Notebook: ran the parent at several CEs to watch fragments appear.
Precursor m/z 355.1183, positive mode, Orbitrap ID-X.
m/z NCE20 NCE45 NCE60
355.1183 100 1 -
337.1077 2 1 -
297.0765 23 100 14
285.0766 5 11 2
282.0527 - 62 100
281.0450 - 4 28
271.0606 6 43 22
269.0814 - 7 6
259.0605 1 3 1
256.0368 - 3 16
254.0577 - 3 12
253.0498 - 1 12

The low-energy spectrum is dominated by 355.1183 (C20H19O6+), the high-energy spectrum by 282.0527 (C16H10O5+).
1. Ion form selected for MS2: [M+H]+
2. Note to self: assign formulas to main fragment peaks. 297.0765 C17H13O5+; 285.0766 C16H13O5+; 282.0527 C16H10O5+; 281.0450 C16H9O5+; 271.0606 C15H11O5+; 256.0368 C14H8O5+; 254.0577 C15H10O4+; 253.0498 C15H9O4+
3. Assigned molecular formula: C20H18O6
4. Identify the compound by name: Chaetoxanthone B
5. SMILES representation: COc1cccc2oc3cc4c(c(O)c3c(=O)c12)C1CCCC(C)(O4)O1
